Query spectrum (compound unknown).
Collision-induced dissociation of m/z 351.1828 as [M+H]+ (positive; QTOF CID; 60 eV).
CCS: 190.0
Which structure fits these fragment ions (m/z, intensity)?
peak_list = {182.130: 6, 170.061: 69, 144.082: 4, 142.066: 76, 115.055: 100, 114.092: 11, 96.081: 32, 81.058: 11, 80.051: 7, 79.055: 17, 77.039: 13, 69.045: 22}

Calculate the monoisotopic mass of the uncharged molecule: 350.1743. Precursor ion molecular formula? C20H23N4O2+. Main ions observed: 170.061 C11H8NO+, 142.066 C10H8N+, 114.092 C6H12NO+, 96.081 C6H10N+, 81.058 C5H7N+, 79.055 C6H7+, 77.039 C6H5+, 69.045 C3H5N2+. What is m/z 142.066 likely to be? C10H8N+. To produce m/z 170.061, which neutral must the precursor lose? C9H15N3O. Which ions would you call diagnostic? 77.039 = phenyl. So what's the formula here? C20H22N4O2. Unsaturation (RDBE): 12. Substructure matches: amide, alcohol, benzene ring, imidazole. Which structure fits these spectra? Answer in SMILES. N(C(=O)c1[nH]ccc1-c1ccccc1)C1CC(Cn2ccnc2)CC1O.
